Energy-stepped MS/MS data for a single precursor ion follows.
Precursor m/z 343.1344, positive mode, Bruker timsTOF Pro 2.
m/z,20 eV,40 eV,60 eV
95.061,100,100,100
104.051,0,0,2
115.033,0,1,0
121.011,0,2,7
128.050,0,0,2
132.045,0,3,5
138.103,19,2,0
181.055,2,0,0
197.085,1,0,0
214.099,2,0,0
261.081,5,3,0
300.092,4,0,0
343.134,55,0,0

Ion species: [M+H]+. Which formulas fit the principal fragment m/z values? 138.103 C7H12N3+, 95.061 C5H7N2+. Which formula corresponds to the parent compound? C16H18N6OS. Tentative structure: CN(Cc1nnc(C(=O)Nc2ccccc2)s1)Cc1nccn1C. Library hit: 5-({methyl[(1-methyl-1H-imidazol-2-yl)methyl]amino}methyl)-N-phenyl-1,3,4-thiadiazole-2-carboxamide.
